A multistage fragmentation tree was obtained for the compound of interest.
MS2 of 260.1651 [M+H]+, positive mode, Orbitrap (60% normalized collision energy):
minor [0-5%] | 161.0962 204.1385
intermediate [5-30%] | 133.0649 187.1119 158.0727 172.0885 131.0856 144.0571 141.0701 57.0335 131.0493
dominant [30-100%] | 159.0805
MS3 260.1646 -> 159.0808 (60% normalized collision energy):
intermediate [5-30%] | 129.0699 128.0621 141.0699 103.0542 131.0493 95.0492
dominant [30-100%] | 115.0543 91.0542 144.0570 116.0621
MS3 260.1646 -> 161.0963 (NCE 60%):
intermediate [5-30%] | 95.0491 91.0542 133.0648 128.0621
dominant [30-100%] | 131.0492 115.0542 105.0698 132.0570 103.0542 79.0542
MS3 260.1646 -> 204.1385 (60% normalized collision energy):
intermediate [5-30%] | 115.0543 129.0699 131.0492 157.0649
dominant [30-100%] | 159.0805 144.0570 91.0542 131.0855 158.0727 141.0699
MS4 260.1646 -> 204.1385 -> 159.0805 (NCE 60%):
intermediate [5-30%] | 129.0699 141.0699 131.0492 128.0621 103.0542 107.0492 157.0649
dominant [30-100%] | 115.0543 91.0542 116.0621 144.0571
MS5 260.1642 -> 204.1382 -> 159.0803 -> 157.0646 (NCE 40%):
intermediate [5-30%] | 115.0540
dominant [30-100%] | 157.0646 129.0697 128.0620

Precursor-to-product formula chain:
C16H22NO2+ -(C5H11NO)-> C11H11O+
C16H22NO2+ -(C5H9NO)-> C11H13O+
C16H22NO2+ -(C3H4O)-> C13H18NO+ -(C2H7N)-> C11H11O+ -(H2)-> C11H9O+
Formula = C16H21NO2
Smiles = CCC(=O)NCCC1CCc2ccc3c(c21)CCO3
Name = Ramelteon
